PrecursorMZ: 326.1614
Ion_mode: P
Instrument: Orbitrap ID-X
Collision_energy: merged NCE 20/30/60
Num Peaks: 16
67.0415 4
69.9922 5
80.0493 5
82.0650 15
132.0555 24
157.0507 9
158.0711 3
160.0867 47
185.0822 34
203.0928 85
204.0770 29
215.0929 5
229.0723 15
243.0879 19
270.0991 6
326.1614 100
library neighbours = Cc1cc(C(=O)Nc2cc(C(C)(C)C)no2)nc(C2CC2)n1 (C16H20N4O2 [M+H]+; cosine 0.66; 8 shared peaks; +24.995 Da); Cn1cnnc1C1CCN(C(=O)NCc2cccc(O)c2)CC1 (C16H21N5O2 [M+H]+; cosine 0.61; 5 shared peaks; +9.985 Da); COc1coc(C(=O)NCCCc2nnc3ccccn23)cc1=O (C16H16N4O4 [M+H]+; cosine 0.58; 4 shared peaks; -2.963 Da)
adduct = [M+H]+
candidate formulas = C17H19N5O2 (+0.8 ppm), C13H24FNO7 (+1.4 ppm), C9H23N7O4S (+2.8 ppm), C16H23NO6 (+4.9 ppm); 16 CHNOPSFCl formulas within 5 ppm
formula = C17H19N5O2
fragments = 270.0991 C13H12N5O2+, 203.0928 C10H11N4O+, 185.0822 C10H9N4+, 160.0867 C9H10N3+, 157.0507 C8H5N4+, 132.0555 C7H6N3+, 82.0650 C5H8N+, 80.0493 C5H6N+
smiles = CC(C)(C)c1cc(NC(=O)c2ccc3nc(C4CC4)cn3n2)on1
